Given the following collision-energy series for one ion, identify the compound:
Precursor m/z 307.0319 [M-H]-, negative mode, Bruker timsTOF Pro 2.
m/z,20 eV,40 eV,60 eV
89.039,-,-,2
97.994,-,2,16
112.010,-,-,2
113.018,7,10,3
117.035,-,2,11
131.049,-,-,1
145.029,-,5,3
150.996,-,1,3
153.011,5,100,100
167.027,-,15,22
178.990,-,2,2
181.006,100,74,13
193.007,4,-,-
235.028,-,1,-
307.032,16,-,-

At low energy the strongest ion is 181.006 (C9H6ClO2-), but at high energy 153.011 (C8H6ClO-) outgrows it.
1. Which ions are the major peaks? 181.006 C9H6ClO2-, 167.027 C9H8ClO-, 153.011 C8H6ClO-, 117.035 C8H5O-, 97.994 C3H2N2S-
2. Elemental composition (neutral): C14H13ClN2O2S
3. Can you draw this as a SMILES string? Cc1cnc(NC(=O)C2COc3ccc(Cl)cc3C2)s1
